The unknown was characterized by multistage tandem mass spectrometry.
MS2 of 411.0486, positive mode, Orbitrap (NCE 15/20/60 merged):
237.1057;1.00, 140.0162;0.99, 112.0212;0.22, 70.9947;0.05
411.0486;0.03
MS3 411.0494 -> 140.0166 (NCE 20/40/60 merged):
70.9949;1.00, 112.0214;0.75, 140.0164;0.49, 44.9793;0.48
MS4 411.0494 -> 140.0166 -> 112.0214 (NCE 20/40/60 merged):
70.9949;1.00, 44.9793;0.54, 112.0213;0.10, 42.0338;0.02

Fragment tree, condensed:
C16H20BrN4O2S+ -(C10H14BrN3O)-> C6H6NOS+ -(CO)-> C5H6NS+
adduct	[M+H]+
formula	C16H19BrN4O2S
smiles	O=C(c1sc(C)nc1C)N1CCCC(COc2ncc(Br)cn2)C1
